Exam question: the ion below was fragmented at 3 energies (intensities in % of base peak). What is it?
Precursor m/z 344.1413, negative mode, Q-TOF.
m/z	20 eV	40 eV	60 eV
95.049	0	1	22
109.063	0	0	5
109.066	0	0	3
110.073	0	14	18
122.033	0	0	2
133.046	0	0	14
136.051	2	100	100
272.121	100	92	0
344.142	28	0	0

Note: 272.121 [C15H15FN3O-] is the top peak at low CE, replaced by 136.051 [C6H6N3O-] once the energy is high.
Question: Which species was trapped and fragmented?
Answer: [M-H]-
Question: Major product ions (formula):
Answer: 272.121 C15H15FN3O-; 136.051 C6H6N3O-; 133.046 C9H6F-; 110.073 C5H8N3-
Question: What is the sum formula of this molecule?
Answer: C18H20FN3O3
Question: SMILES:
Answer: c1cc2c(cc1F)CCC2C(=O)Nc1c(C)nn(CCC(=O)O)c1C
